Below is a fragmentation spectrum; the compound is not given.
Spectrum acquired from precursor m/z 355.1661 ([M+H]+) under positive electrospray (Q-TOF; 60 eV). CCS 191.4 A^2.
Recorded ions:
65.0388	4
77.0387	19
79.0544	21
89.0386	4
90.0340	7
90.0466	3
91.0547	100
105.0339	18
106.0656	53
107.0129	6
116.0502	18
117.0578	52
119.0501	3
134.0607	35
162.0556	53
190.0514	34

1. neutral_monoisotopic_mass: 354.1580
2. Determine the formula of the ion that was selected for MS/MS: C20H23N2O4+
3. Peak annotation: 162.0556 C9H8NO2+, 117.0578 C8H7N+, 106.0656 C7H8N+
4. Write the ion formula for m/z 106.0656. C7H8N+
5. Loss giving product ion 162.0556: C11H15NO2
6. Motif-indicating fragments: 105.0339 = benzoyl, 77.0387 = phenyl
7. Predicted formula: C20H22N2O4
8. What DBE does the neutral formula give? 11
9. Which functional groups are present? amide, phenol, carbamate, benzene ring
10. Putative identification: N-(5-tert-butyl-2-hydroxyphenyl)-3-(2-oxo-1,3-oxazolidin-3-yl)benzamide
11. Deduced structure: CC(C)(C)c1ccc(O)c(NC(=O)c2cccc(N3CCOC3=O)c2)c1
